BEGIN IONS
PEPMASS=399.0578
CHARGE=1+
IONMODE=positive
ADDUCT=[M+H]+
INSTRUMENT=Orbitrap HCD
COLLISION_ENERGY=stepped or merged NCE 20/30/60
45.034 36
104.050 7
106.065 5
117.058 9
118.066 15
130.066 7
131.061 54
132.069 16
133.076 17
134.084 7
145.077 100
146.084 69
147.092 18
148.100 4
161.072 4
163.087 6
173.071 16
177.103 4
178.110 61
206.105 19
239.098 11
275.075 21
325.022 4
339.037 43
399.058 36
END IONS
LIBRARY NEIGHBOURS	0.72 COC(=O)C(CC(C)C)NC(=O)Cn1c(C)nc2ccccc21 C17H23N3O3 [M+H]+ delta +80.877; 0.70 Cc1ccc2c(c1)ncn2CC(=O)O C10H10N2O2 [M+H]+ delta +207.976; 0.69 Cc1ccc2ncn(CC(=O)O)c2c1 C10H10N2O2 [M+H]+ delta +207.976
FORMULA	C17H16ClFN2O4S
FRAGMENTS	178.110 C10H14N2O+, 146.084 C9H10N2+, 145.077 C9H9N2+
SMILES	COCC(=O)N1CCc2c(NS(=O)(=O)c3cc(F)ccc3Cl)cccc21
